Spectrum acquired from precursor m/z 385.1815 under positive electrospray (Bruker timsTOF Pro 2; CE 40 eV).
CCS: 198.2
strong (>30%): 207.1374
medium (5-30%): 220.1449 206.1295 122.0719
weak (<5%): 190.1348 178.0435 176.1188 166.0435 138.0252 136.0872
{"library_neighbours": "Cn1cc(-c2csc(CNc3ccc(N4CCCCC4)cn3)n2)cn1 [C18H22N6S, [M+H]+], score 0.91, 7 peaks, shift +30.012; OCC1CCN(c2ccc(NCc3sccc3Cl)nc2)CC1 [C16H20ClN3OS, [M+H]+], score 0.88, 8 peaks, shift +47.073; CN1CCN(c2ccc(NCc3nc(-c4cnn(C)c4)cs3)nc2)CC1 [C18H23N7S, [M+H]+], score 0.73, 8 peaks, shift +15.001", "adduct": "[M+H]+", "formula": "C19H24N6OS", "fragments": "220.1449 C12H18N3O+, 206.1295 C11H16N3O+, 178.0435 C8H8N3S+, 122.0719 C6H8N3+", "smiles": "Cn1cc(-c2csc(CNc3ccc(N4CCC(CO)CC4)cn3)n2)cn1"}
